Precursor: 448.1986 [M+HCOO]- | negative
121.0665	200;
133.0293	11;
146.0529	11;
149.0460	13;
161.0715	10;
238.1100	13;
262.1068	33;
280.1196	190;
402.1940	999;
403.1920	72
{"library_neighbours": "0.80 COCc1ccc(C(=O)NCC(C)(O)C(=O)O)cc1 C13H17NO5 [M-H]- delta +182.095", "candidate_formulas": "C23H25N5O2 (-1.1 ppm), C11H28F2N9O3P (-4.2 ppm), C15H32ClF2N5OS (+4.9 ppm), C21H30N3O3P (-5.2 ppm), C18H31ClFN5S (+7.7 ppm); 78 CHNOPSFCl formulas within 10 ppm", "formula": "C23H25N5O2", "fragments": "402.1940 C23H24N5O2-, 280.1196 C15H14N5O-, 121.0665 C8H9O-", "neutral_losses": "CH2O2 (formic acid from the adduct) to 402.1940", "smiles": "Cc1ccc(C)c(OCC(O)Cn2cnc3c(NCc4ccccc4)ncnc32)c1", "instrument": "Bruker timsTOF Pro 2", "collision_energy": "20/40/60 eV combined", "ccs": "217.2"}
